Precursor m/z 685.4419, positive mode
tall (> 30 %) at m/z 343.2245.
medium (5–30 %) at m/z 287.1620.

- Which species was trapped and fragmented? [2M+H]+
- Best-fit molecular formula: C18H26N6O
- Exercise: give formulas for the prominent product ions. 343.2245 C18H27N6O+; 287.1620 C14H19N6O+
- Structure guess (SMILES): Cc1nnc2n1CC(NC(=O)c1cc(C3CC3)n(C(C)(C)C)n1)CC2
- Which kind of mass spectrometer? Bruker timsTOF Pro 2
- Collision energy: 40 eV
- Collision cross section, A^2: 287.5
